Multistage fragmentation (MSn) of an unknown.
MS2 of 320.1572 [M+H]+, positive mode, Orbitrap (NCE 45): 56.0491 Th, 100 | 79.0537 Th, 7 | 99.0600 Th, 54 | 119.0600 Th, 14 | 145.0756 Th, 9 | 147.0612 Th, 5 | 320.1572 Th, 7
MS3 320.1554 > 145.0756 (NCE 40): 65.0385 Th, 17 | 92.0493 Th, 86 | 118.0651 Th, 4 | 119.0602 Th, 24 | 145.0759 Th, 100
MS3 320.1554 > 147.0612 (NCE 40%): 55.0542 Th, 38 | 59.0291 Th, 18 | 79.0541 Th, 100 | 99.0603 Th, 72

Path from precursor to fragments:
C17H20F2N3O+ -(C8H11F2NO)-> C9H9N2+
C17H20F2N3O+ -(C10H11N3)-> C7H9F2O+
{"formula": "C17H19F2N3O", "smiles": "O=C(C1CCC(F)(F)CC1)N1CC(n2cnc3ccccc32)C1"}
